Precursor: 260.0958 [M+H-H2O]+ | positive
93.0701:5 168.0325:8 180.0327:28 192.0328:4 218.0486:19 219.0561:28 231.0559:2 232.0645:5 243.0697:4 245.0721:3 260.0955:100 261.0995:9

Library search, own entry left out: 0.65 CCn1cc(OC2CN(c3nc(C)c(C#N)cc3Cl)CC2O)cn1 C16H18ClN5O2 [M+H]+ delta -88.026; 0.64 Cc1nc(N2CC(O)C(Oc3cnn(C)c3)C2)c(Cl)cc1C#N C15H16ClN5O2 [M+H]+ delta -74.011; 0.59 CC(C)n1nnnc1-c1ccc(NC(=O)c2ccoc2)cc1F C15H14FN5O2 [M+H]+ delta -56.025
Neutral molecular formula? C14H16ClN3O
Ion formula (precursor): C14H15ClN3+
Give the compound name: 5-chloro-2-(3-cyclopropyl-3-hydroxypyrrolidin-1-yl)-4-methylpyridine-3-carbonitrile
Connectivity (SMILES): Cc1c(Cl)cnc(N2CCC(O)(C3CC3)C2)c1C#N
Which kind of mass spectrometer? Bruker timsTOF Pro 2
CE: 20 eV
Collision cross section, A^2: 163.8
